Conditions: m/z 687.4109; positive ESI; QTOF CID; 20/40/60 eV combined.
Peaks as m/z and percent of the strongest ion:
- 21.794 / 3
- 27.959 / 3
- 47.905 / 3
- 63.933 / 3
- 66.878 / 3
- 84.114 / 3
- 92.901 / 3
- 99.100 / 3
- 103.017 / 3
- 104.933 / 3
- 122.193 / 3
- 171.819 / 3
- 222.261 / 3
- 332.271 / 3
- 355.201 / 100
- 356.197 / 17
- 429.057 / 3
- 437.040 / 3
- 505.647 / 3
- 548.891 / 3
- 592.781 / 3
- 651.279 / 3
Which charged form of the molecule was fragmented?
[2M+Na]+
Neutral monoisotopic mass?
332.2100
Proposed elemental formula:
C19H28N2O3
Annotated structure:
COc1ccc(C(=O)N2CCCN(CC3CCC(C)O3)CC2)cc1
